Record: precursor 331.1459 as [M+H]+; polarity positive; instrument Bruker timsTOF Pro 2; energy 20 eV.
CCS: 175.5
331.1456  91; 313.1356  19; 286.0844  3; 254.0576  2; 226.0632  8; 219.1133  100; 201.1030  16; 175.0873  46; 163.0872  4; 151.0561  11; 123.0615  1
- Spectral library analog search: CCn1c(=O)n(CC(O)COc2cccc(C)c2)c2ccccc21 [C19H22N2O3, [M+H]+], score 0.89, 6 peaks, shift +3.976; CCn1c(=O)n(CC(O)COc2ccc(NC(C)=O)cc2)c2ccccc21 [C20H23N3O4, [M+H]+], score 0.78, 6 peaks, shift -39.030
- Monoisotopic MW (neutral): 330.1380
- Best-fit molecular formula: C18H19FN2O3
- Assign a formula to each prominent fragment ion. 313.1356 C18H18FN2O2+, 219.1133 C12H15N2O2+, 151.0561 C9H8FO+
- Report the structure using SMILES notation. CCn1c(=O)n(CC(O)COc2ccc(F)cc2)c2ccccc21
